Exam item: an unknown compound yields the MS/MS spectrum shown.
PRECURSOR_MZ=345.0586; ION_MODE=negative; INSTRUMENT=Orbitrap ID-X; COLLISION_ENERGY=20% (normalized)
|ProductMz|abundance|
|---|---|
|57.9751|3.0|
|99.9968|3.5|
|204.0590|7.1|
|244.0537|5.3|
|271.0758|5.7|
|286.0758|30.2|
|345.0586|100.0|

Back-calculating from [M-H]-, 345.0586 + 1.0073 yields a neutral mass of 346.0659 Da.
Filtering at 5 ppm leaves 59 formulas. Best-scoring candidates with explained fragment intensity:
C8H17Cl2FN8S +0.2 ppm, 100%
C11H12F2N6O3S -0.3 ppm, 100%
C9H14F4N6S2 +0.4 ppm, 100%
C15H15N4O2PS +1.6 ppm, 100%
C14H14N6OS2 -3.4 ppm, 100%
Both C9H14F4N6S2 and C14H14N6OS2 rationalize the MS/MS pattern to the same extent, and the correct formula is C14H14N6OS2 (-3.4 ppm, RDBE 11).
With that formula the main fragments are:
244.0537 C12H10N3OS-, loss of C2H3N3S
204.0590 C10H10N3S-, loss of C4H3N3OS
99.9968 C2H2N3S-, loss of C12H11N3OS
Parts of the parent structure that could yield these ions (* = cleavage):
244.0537 *C(=O)CSc1nnc(Cc2ccccc2)n1C
204.0590 *Sc1nnc(Cc2ccccc2)n1C
99.9968 *Nc1nncs1
Identified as Cn1c(Cc2ccccc2)nnc1SCC(=O)Nc1nncs1 (molecular formula C14H14N6OS2).
